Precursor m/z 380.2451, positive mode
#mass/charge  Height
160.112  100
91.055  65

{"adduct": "[M+H]+", "candidate_formulas": "C22H29N5O (+1.6 ppm), C18H34FNO6 (+2.1 ppm), C18H35ClFN3O2 (-6.2 ppm); 24 CHNOPSFCl formulas within 10 ppm", "formula": "C22H29N5O", "smiles": "O=C(C1CCCN1Cc1ccccc1)N1CCN(c2cc(C3CC3)n[nH]2)CC1", "instrument": "Bruker timsTOF Pro 2", "collision_energy": "40 eV", "ccs": "198.6"}
